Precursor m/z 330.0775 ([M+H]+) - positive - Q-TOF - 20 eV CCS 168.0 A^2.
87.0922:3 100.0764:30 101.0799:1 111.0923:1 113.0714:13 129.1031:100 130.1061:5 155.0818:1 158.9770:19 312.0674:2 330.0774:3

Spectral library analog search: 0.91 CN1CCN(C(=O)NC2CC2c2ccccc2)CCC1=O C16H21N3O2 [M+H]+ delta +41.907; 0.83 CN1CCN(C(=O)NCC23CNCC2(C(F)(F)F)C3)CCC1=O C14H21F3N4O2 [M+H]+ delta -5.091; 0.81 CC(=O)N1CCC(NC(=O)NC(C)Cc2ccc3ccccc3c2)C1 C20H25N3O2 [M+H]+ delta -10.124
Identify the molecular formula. C14H17Cl2N3O2
Give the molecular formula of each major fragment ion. 158.9770 C7H5Cl2+, 129.1031 C6H13N2O+, 113.0714 C5H9N2O+, 100.0764 C5H10NO+
Degrees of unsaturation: 7
Annotation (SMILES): CN1CCN(C(=O)NCc2ccc(Cl)c(Cl)c2)CCC1=O
